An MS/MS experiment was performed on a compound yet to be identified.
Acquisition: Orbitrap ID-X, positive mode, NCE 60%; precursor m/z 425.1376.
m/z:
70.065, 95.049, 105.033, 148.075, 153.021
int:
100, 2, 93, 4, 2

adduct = [M+H]+
formula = C22H21ClN4O3
smiles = CC(NC(=O)c1ccccc1)C(=O)N1CCCC1c1nc(-c2cccc(Cl)c2)no1
name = N-(1-{2-[3-(3-CHLOROPHENYL)-1,2,4-OXADIAZOL-5-YL]PYRROLIDIN-1-YL}-1-OXOPROPAN-2-YL)BENZAMIDE
